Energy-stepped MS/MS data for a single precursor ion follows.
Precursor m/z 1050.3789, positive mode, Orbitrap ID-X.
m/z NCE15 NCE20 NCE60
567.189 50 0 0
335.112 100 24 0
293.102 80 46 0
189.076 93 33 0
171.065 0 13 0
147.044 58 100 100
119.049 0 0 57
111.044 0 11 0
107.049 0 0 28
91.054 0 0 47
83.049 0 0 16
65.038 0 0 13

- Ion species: [M+NH4]+
- Candidate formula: C49H60O24
- Top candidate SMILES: O(C1OC(C)C(O)C(O)C1OC(C)=O)C1C(C)OC(Oc2cc(O)c(C3OCC(O)C(O)C3OC3OC(C)C(O)C(O)C3O)c(O)c2C(=O)CCc2ccc(O)cc2)C(OC(=O)C=Cc2ccc(O)cc2)C1O
